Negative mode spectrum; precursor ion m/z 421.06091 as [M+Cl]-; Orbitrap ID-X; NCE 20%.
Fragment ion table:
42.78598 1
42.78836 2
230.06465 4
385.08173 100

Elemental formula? C17H17F3N2O3S
Which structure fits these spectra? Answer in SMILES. CCC(C)NS(=O)(=O)c1ccc(F)c(C(=O)Nc2ccc(F)c(F)c2)c1
